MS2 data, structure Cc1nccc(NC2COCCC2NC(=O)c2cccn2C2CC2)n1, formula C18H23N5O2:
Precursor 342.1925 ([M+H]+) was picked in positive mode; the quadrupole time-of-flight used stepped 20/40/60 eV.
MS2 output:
[342.193,1.00] (C18H24N5O2+) | [235.119,0.16] (C11H15N4O2+) | [192.113,0.15] (C10H14N3O+) | [134.061,0.31] (C8H8NO+) | [122.072,0.08] (C6H8N3+) | [110.072,0.11] (C5H8N3+) | [106.066,0.55] (C7H8N+) | [79.055,0.09].
CCS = 187.2
